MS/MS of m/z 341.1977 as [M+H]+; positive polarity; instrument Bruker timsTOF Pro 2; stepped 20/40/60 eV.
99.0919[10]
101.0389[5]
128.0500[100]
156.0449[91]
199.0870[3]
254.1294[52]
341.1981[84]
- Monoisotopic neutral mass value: 340.1899
- Candidate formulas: C19H24N4O2 (+1.5 ppm), C12H29FN6S2 (+7.4 ppm), C17H23F3N4 (+8.6 ppm); 39 CHNOPSFCl formulas within 10 ppm
- Elemental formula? C19H24N4O2
- Which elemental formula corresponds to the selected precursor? C19H25N4O2+
- List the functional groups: amide; tertiary amine; benzene ring; pyridine; piperazine
- Predicted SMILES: CC(C)NC(=O)CN1CCN(C(=O)c2cncc3ccccc23)CC1
